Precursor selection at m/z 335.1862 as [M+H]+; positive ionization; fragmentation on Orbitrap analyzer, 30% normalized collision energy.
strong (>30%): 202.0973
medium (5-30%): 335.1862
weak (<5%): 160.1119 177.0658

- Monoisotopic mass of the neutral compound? 334.1794
- What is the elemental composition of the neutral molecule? C20H22N4O
- Annotated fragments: 202.0973 C11H12N3O+
- In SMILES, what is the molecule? c1cn2cc(C(=O)NCCN3CCc4ccccc4C3)nc2cc1C
- Identify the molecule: 7-METHYL-N-[2-(1,2,3,4-TETRAHYDROISOQUINOLIN-2-YL)ETHYL]IMIDAZO[1,2-A]PYRIDINE-2-CARBOXAMIDE
